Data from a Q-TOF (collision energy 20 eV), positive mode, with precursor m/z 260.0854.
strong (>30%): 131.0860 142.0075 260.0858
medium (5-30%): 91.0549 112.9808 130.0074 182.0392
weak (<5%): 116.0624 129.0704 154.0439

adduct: [M+H]+
neutral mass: 259.0779
precursor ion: C13H14N3OS+
formula: C13H13N3OS
groups: amide; benzene ring; pyrrolidine
name: 3-(2-phenylpyrrolidine-1-carbonyl)-1,2,5-thiadiazole
smiles: O=C(c1cnsn1)N1CCCC1c1ccccc1
